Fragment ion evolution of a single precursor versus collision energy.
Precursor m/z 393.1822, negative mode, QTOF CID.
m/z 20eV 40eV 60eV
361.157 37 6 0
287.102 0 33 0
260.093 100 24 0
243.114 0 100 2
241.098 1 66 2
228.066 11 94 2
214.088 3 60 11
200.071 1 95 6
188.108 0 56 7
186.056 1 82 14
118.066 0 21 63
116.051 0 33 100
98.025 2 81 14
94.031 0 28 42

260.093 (C14H14NO4-) dominates at low energy and 116.051 (C8H6N-) at high energy.
adduct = [M-H]-
formula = C23H26N2O4
smiles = COC(=O)C(Cc1ccccc1)NC(=O)C1CC(=O)N(c2cccc(C)c2C)C1
